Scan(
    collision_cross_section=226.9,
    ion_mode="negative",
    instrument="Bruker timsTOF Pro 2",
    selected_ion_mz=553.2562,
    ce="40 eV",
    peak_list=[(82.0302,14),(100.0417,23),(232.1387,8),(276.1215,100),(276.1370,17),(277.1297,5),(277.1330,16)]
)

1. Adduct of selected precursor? [2M-H]-
2. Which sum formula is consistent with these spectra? C15H19NO4
3. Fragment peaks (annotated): 276.1215 C15H18NO4-, 100.0417 C4H6NO2-, 82.0302 C4H4NO-
4. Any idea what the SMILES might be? CCOC1CC1C(=O)NCCc1ccc(C(=O)O)cc1
